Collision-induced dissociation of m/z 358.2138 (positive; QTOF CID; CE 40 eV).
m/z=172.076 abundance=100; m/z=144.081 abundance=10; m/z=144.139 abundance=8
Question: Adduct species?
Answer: [M+H]+
Question: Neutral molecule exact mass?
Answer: 357.2052
Question: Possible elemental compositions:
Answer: C14H33Cl2N5O (+0.9 ppm), C20H27N3O3 (+3.6 ppm), C16H33ClFNO4 (-4.7 ppm), C15H33F2N3S2 (-5.2 ppm), C13H32FN5OS2 (+9.2 ppm); 40 CHNOPSFCl formulas within 10 ppm
Question: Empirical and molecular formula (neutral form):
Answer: C20H27N3O3
Question: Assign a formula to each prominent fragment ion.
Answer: 172.076 C11H10NO+; 144.139 C8H18NO+; 144.081 C10H10N+
Question: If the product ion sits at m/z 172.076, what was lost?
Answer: C9H18N2O2
Question: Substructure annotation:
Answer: urea, benzene ring, pyridine, morpholine
Question: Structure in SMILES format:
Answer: CC(C)CC1COCCN1C(=O)NCc1cc2ccccc2n(C)c1=O
Question: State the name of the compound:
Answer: (3S)-N-[(1-methyl-2-oxo-1,2-dihydroquinolin-3-yl)methyl]-3-(2-methylpropyl)morpholine-4-carboxamide
